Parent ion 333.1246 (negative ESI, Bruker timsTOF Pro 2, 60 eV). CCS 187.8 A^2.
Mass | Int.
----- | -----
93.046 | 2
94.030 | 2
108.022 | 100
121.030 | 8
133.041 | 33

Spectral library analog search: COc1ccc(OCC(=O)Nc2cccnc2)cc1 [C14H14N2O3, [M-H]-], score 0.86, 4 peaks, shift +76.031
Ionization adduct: [M-H]-
Which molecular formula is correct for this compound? C20H18N2O3
Main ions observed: 133.041 C7H5N2O-, 121.030 C7H5O2-, 108.022 C6H4O2-
Candidate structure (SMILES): O=C(COc1ccc(OCc2ccccc2)cc1)Nc1cccnc1
Which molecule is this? 2-[4-(benzyloxy)phenoxy]-N-(pyridin-3-yl)acetamide
